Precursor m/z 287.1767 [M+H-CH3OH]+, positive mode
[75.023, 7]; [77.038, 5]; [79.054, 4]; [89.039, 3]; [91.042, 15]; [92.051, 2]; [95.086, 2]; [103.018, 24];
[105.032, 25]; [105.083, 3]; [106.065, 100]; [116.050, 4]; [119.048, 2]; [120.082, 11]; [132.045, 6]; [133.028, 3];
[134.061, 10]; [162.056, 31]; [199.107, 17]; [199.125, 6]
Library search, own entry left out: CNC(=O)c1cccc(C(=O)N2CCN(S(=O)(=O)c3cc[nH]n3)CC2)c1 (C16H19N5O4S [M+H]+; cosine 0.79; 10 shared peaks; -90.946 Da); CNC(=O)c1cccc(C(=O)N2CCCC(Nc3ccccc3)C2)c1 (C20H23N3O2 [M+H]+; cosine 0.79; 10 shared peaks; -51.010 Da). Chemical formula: C18H26N2O3. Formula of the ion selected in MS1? C17H23N2O2+. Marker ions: 105.032 = benzoyl; 77.038 = phenyl. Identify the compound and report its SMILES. CNC(=O)c1cccc(C(=O)NCC2(CCOC)CCCC2)c1. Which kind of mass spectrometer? Bruker timsTOF Pro 2. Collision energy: 60 eV. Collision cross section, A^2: 173.8.
